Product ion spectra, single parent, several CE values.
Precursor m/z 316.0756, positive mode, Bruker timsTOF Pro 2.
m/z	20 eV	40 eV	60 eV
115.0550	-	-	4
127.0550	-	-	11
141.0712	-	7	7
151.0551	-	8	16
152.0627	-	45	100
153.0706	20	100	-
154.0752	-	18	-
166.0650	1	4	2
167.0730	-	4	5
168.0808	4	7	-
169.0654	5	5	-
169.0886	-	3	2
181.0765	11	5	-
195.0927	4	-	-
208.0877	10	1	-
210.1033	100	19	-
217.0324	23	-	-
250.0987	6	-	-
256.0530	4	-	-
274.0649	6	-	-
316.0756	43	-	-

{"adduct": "[M+H]+", "fragments": "217.0324 C12H9O2S+; 153.0706 C12H9+; 152.0627 C12H8+; 151.0551 C12H7+", "formula": "C15H13N3O3S", "smiles": "Cc1nc(NS(=O)(=O)c2ccc(-c3ccccc3)cc2)no1", "name": "N-(5-methyl-1,2,4-oxadiazol-3-yl)-[1,1'-biphenyl]-4-sulfonamide"}
